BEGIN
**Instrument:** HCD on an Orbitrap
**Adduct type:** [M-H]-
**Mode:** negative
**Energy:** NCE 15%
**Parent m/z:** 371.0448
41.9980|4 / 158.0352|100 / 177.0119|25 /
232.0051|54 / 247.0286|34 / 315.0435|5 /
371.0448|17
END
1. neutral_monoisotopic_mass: 372.0528
2. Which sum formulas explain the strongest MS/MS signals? 247.0286 C10H7N4O2S-, 41.9980 CNO-
3. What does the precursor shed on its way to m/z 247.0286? C6H4O3
4. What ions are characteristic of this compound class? 41.9980 = cyanate
5. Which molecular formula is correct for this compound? C16H12N4O5S
6. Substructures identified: ester; methoxy; thioether; furan; pyrazole
7. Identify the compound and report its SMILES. COC(=O)c1ccc(CSc2n[nH]c(=O)c3cc(-c4ccco4)nn23)o1
8. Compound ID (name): METHYL 5-({[2-(FURAN-2-YL)-4-OXO-4H,5H-PYRAZOLO[1,5-D][1,2,4]TRIAZIN-7-YL]SULFANYL}METHYL)FURAN-2-CARBOXYLATE
